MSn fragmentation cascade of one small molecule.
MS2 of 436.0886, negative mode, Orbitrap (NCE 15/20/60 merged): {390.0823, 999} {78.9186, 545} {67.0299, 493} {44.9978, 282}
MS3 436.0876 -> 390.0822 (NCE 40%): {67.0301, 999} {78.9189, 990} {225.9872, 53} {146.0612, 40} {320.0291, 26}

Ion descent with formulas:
C19H23BrN3O4- -(CH2O2)-> C18H21BrN3O2-
ADDUCT	[M+HCOO]-
FORMULA	C18H22BrN3O2
SMILES	O=C(CCc1cccc(Br)c1)NC1CC(Cn2ccnc2)CC1O
